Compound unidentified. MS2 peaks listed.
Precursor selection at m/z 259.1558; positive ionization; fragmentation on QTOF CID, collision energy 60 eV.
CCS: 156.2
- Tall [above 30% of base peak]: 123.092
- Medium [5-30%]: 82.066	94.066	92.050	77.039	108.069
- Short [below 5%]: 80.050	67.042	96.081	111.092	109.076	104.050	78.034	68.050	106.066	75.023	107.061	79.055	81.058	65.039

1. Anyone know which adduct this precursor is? [M+H]+
2. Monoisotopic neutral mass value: 258.1481
3. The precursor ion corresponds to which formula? C14H19N4O+
4. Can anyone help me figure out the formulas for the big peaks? 123.092 C7H11N2+; 111.092 C6H11N2+; 109.076 C6H9N2+; 108.069 C6H8N2+; 94.066 C6H8N+; 92.050 C6H6N+; 80.050 C5H6N+; 77.039 C6H5+
5. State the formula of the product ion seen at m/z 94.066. C6H8N+
6. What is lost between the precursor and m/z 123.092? C7H8N2O
7. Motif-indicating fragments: 77.039 = phenyl
8. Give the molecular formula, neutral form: C14H18N4O
9. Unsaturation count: 8
10. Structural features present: amide, aniline nitrogen, benzene ring, pyrazole
11. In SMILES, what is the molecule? Cc1nn(C)c(C)c1CNc1cccc(C(N)=O)c1
